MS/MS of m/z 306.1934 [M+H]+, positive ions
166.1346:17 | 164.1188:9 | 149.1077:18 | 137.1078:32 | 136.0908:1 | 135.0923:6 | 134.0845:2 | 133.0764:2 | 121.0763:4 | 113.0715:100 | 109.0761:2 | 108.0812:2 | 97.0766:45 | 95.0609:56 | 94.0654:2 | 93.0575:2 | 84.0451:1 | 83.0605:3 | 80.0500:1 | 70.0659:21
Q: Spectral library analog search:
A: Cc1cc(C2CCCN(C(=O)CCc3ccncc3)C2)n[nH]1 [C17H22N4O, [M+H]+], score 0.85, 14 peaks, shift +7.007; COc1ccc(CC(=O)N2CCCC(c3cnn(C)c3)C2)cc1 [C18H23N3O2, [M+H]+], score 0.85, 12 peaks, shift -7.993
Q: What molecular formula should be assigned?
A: C15H23N5O2
Q: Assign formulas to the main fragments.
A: 113.0715 C5H9N2O+; 97.0766 C5H9N2+; 95.0609 C5H7N2+
Q: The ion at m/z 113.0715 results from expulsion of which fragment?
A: C10H15N3O
Q: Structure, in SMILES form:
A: Cc1cc(C2CCCN(C(=O)CN3CCCNC3=O)C2)[nH]n1
Q: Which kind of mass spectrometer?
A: Bruker timsTOF Pro 2
Q: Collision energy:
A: 60 eV
Q: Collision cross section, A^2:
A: 168.0
